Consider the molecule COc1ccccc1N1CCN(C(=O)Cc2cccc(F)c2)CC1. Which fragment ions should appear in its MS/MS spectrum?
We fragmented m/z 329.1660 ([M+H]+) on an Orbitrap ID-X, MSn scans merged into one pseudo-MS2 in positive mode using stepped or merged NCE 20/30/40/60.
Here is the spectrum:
strong (>30%): 329.165 286.124 206.098 193.133 150.091 120.044 109.045
medium (5-30%): 135.061 121.052 118.065 83.029 65.038
